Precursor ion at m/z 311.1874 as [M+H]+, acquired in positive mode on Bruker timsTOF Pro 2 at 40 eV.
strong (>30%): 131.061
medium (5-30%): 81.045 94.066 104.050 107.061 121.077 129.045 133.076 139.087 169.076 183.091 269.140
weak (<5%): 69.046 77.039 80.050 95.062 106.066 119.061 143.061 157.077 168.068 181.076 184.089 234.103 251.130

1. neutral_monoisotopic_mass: 310.1794
2. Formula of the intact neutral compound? C18H22N4O
3. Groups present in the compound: alcohol, aniline nitrogen, nitrile, benzene ring, pyrrolidine, pyrazole
4. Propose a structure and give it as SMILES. CC(C)n1cc(C2CN(c3ccc(C#N)cc3)CC2CO)cn1
